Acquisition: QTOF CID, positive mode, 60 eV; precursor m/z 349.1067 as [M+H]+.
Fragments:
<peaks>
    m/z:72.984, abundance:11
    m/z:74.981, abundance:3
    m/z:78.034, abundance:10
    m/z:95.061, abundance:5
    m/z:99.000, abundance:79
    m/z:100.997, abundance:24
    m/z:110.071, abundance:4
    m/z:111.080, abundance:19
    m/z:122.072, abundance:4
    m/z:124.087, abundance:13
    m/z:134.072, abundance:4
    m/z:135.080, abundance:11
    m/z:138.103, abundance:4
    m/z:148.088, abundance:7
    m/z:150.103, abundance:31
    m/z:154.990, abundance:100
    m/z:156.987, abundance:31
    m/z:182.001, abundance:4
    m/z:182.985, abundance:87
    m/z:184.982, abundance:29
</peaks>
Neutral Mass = 348.0989
Precursor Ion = C16H18ClN4O3+
Fragments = 182.985 C8H4ClO3+, 154.990 C7H4ClO2+, 99.000 C5H4Cl+
Formula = C16H17ClN4O3
Rdbe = 10
Groups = amide, benzene ring, aryl chloride
Smiles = n1nc2n(c1CC)CC(NC(=O)c1cc(Cl)c3c(c1)OCO3)CC2
